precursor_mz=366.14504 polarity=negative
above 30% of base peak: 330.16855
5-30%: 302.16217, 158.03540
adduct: [M+Cl]-
formula: C15H21N7O2
groups: alcohol, tertiary amine, urea, benzene ring, piperazine
smiles: N1(CC(C)O)CCN(C(=O)Nc2ccc(-n3cnnn3)cc2)CC1
instrument: Orbitrap ID-X
collision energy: 20% (normalized)
